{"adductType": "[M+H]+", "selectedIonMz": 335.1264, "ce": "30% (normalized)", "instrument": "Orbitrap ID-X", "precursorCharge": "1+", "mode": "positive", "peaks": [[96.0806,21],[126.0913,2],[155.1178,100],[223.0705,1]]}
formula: C16H19ClN4O2
fragments: 155.1178 C8H15N2O+; 96.0806 C6H10N+
smiles: CC(=O)NC1CCCN(Cc2nc(-c3ccc(Cl)cc3)no2)C1
